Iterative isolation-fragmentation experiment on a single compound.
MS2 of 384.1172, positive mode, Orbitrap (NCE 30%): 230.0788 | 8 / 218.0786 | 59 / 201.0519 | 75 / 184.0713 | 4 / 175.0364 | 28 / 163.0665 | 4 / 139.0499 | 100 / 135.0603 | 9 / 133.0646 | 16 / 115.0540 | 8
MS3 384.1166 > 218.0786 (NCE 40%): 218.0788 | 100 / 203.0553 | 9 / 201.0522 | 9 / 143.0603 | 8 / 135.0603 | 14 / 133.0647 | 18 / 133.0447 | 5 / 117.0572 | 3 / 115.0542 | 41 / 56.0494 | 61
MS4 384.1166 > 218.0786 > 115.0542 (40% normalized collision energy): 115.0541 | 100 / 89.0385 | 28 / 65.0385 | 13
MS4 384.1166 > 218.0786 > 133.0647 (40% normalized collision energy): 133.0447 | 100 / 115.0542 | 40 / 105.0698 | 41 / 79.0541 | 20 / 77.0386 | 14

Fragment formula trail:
C17H17F3N3O4+ -(C7H6N2O3)-> C10H11F3NO+ -(CH4F3NO)-> C9H7+
C17H17F3N3O4+ -(C7H6N2O3)-> C10H11F3NO+ -(CH2F3N)-> C9H9O+
Adduct	[M+H]+
Formula	C17H16F3N3O4
Smiles	COC(=O)c1cnn(CC(=O)NC2(c3ccc(OC(F)(F)F)cc3)CC2)c1
